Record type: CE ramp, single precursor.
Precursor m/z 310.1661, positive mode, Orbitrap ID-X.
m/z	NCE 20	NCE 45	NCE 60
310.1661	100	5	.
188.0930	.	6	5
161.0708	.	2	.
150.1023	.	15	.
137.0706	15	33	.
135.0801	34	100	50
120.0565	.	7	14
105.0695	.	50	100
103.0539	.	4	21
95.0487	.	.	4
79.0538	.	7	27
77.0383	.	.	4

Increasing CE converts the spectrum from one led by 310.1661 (C17H20N5O+) to one led by 105.0695 (C8H9+).
Which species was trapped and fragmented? [M+H]+. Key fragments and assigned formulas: 135.0801 C9H11O+, 105.0695 C8H9+, 103.0539 C8H7+, 79.0538 C6H7+. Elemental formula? C17H19N5O. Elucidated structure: c1c(C)cnn1-c1cc(NCCc2ccccc2OC)ncn1.
